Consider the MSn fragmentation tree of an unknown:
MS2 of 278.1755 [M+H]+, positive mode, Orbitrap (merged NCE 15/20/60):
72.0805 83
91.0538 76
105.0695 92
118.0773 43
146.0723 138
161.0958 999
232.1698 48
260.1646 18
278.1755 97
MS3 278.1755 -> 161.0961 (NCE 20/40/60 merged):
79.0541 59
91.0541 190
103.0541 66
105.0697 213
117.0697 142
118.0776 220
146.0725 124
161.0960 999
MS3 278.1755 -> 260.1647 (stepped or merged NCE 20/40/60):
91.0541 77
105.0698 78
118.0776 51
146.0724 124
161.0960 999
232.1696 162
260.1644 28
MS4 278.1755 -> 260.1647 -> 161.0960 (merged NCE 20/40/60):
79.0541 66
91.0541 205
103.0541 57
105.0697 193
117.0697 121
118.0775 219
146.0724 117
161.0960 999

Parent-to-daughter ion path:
C16H24NO3+ -(C5H11NO2)-> C11H13O+
C16H24NO3+ -(H2O)-> C16H22NO2+ -(C5H9NO)-> C11H13O+
FORMULA	C16H23NO3
SMILES	CC(C)C(NC(=O)c1ccc(C(C)(C)C)cc1)C(=O)O
NAME	2-[(4-tert-butylphenyl)formamido]-3-methylbutanoic acid
